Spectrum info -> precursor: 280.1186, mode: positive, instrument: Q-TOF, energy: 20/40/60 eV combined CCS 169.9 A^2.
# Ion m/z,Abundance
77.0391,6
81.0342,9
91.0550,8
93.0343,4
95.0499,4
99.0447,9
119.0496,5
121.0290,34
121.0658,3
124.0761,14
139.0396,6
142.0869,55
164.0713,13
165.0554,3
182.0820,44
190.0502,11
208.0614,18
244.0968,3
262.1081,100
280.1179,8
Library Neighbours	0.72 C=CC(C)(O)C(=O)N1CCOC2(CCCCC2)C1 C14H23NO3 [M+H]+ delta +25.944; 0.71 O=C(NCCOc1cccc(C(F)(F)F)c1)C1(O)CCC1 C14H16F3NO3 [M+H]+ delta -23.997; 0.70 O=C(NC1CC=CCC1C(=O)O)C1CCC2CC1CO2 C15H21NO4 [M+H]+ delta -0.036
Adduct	[M+H]+
Neutral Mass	279.1107
Formula	C14H17NO5
Fragments	262.1081 C14H16NO4+, 208.0614 C10H10NO4+, 190.0502 C10H8NO3+, 182.0820 C9H12NO3+, 164.0713 C9H10NO2+, 142.0869 C7H12NO2+, 124.0761 C7H10NO+, 121.0290 C7H5O2+
Smiles	O=C(O)c1ccc(OCCNC(=O)C2CC(O)C2)cc1
